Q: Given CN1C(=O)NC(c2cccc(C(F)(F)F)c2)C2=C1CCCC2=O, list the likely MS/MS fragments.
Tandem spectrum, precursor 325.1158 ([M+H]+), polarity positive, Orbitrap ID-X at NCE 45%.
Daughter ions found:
strong (>30%): 179.082 [C9H11N2O2+] 282.110 [C15H15F3NO+] 159.041 [C8H6F3+]
medium (5-30%): 254.115 [C14H15F3N+] 262.104 [C15H14F2NO+] 109.065 [C7H9O+] 109.045 [C7H6F+] 325.116 [C16H16F3N2O2+] 81.070 [C6H9+]
weak (<5%): 136.076 [C8H10NO+] 268.095 [C14H13F3NO+] 305.110 [C16H15F2N2O2+]
